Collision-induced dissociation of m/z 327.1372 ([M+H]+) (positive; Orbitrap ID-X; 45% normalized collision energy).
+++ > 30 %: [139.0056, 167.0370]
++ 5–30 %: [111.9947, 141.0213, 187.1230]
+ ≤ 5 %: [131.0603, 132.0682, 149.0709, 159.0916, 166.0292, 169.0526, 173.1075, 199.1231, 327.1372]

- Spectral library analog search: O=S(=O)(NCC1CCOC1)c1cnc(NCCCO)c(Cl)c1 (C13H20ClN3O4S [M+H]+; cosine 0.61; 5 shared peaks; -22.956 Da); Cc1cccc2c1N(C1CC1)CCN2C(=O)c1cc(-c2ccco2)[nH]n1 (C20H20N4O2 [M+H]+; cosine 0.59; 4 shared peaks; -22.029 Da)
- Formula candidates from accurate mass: C18H19ClN4 (+0.3 ppm), C12H23FN2O5S (-3.8 ppm), C16H23O5P (+4.9 ppm); 25 CHNOPSFCl formulas within 5 ppm
- What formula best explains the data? C18H19ClN4
- Annotated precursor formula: C18H20ClN4+
- Functional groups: benzene ring; pyridine; imidazole; aryl chloride
- Proposed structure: CC(C)c1nc2ccccc2n1C1CN(c2ccncc2Cl)C1
